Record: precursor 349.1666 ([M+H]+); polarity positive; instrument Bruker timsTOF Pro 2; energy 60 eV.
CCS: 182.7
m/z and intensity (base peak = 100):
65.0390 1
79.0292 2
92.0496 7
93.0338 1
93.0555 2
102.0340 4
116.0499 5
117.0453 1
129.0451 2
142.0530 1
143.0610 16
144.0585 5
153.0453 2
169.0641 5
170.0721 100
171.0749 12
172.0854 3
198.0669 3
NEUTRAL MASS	348.1586
PRECURSOR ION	C20H21N4O2+
FRAGMENTS	170.0721 C10H8N3+; 116.0499 C8H6N+; 102.0340 C7H4N+; 92.0496 C6H6N+
FORMULA	C20H20N4O2
RDBE	13
GROUPS	amide; aniline nitrogen; benzene ring; pyrimidine
SMILES	CC(C)Oc1cccc(NC(=O)c2cccc(Nc3ncccn3)c2)c1
